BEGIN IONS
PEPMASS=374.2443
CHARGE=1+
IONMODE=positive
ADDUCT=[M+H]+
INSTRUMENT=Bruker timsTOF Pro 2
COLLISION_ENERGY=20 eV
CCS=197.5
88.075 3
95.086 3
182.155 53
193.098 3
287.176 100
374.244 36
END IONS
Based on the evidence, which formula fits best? C21H31N3O3. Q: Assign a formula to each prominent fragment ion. 287.176 C17H23N2O2+, 193.098 C10H13N2O2+, 182.155 C11H20NO+, 88.075 C4H10NO+. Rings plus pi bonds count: 8. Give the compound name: 4-[2-hydroxy-3-({[1-(morpholin-4-yl)cyclohexyl]methyl}amino)propoxy]benzonitrile. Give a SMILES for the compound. N#Cc1ccc(OCC(O)CNCC2(N3CCOCC3)CCCCC2)cc1.
